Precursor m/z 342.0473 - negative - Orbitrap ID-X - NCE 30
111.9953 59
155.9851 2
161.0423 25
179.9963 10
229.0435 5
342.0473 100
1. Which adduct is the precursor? [M-H]-
2. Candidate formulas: C17H14ClN3OS (-0.1 ppm), C11H13ClF3N3O4 (-0.3 ppm), C16H16Cl2FNO2 (+1.1 ppm), C13H12F2N3O4P (+3.6 ppm); 50 CHNOPSFCl formulas within 5 ppm
3. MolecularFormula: C17H14ClN3OS
4. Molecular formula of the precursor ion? C17H13ClN3OS-
5. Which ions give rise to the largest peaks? 229.0435 C12H9N2OS-, 111.9953 C5H3ClN-
6. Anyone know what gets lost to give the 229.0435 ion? C5H4ClN
7. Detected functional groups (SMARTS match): amide, benzene ring, pyridine, thiazole, aryl chloride
8. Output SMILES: Cc1ccc(-c2csc(NC(=O)c3cccnc3Cl)n2)c(C)c1
